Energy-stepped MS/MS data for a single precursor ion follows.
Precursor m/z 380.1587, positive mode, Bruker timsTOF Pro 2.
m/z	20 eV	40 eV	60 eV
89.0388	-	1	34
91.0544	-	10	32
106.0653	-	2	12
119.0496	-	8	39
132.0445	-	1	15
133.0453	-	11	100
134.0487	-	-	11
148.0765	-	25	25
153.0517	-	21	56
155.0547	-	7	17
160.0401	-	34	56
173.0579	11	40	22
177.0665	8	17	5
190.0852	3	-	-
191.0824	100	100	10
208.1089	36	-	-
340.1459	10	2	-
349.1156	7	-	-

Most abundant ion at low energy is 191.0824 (C10H11N2O2+); at high energy it is 133.0453 (C9H6F+).
Adduct: [M+H]+
Formula: C19H20F3N3O2
Smiles: CNC(=O)c1cccc(CNC(=O)NC(C)c2ccc(C(F)(F)F)cc2)c1
